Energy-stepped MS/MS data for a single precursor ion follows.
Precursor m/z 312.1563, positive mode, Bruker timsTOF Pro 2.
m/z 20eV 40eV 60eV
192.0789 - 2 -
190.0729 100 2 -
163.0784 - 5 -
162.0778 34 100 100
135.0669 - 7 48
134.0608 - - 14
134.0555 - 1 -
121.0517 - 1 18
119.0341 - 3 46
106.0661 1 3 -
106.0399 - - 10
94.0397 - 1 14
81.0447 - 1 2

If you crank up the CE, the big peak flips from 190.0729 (C8H8N5O+) to 162.0778 (C7H8N5+).
1. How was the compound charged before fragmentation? [M+H]+
2. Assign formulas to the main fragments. 190.0729 C8H8N5O+, 162.0778 C7H8N5+, 134.0608 C8H8NO+, 121.0517 C5H5N4+
3. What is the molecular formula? C15H17N7O
4. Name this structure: 2-[methyl(7H-purin-6-yl)amino]-N-[2-(pyridin-2-yl)ethyl]acetamide
5. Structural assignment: CN(CC(=O)NCCc1ccccn1)c1ncnc2nc[nH]c12
